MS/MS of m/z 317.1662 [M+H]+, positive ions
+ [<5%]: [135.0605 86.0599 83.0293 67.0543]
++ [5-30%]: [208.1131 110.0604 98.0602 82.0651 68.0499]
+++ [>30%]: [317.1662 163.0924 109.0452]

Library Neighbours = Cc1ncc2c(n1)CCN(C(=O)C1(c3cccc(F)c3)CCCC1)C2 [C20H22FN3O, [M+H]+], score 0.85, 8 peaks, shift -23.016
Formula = C18H21FN2O2
Smiles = o1nc(C)c(CNC(=O)C2(c3cccc(F)c3)CCCC2)c1C
Name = N-[(3,5-dimethyl-1,2-oxazol-4-yl)methyl]-1-(3-fluorophenyl)cyclopentane-1-carboxamide
Instrument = Bruker timsTOF Pro 2
Collision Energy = stepped 20/40/60 eV
Ccs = 172.4
